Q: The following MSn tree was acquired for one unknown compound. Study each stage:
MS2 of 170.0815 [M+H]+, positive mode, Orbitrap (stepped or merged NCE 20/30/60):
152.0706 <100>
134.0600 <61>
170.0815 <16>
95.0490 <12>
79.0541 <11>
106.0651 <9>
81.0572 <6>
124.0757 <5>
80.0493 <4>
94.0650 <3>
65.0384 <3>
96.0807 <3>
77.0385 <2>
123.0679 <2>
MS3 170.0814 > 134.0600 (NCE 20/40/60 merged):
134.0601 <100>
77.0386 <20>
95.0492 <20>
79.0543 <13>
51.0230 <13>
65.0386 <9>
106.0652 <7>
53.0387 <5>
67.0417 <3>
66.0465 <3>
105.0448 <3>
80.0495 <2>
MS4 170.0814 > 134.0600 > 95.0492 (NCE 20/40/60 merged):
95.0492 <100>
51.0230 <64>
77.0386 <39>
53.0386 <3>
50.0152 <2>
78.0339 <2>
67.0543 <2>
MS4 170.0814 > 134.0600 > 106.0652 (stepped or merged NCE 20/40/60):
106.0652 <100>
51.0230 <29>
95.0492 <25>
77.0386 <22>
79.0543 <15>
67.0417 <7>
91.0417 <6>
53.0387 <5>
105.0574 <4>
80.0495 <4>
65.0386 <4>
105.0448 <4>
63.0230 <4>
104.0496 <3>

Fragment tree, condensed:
C8H12NO3+ -(H4O2)-> C8H8NO+ -(C2HN)-> C6H7O+
C8H12NO3+ -(H4O2)-> C8H8NO+ -(CO)-> C7H8N+
{"formula": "C8H11NO3", "class": "Organoheterocyclic compounds > Pyridines and derivatives > Pyridoxines", "smiles": "Cc1ncc(CO)c(CO)c1O", "name": "pyridoxine"}
